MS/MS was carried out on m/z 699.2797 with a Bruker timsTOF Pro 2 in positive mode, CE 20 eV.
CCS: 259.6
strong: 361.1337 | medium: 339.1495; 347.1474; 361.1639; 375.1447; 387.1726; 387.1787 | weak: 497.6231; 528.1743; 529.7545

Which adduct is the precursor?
[2M+Na]+
Neutral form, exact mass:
338.1442
What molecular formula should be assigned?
C17H20F2N2O3
